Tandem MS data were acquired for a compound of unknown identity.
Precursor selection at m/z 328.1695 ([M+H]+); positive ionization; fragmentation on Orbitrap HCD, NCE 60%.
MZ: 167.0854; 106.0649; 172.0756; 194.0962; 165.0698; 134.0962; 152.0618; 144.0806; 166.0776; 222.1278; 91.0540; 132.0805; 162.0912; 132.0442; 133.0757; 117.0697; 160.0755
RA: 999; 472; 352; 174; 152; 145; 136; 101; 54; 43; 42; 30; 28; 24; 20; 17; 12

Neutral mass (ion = [M+H]+): 328.1695 - 1.0073 = 327.1622 Da.
19 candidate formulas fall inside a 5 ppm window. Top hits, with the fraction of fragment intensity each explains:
C23H21NO -0.3 ppm, 99%
C20H22FNO2 -3.8 ppm, 99%
C11H24F2N5O2P -4.1 ppm, 61%
C16H18FN7 +4.4 ppm, 85%
Candidate C23H21NO preferred (-0.3 ppm, RDBE 14); candidates such as C20H22FNO2 achieve the same coverage only with more heteroatom kinds.
Fragment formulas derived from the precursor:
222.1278 C16H16N+, loss of C7H6O
194.0962 C14H12N+, loss of C9H10O
172.0756 C11H10NO+, loss of C12H12
167.0854 C13H11+, loss of C10H11NO
166.0776 C13H10+, loss of C10H12NO
165.0698 C13H9+, loss of C10H13NO
144.0806 C10H10N+, loss of C13H12O
134.0962 C9H12N+, loss of C14H10O
106.0649 C7H8N+, loss of C16H14O
The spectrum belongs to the C23H21NO compound c1cccc2c1CCCN2C(=O)C(c1ccccc1)c1ccccc1.
